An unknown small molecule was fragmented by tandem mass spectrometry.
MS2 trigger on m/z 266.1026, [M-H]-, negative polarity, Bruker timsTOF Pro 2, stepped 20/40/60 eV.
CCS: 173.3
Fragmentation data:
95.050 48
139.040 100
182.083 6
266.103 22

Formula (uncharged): C13H17NO5
In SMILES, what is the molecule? C(=O)(c1oc(C)cc1C)N1CCOC(CC(=O)O)C1
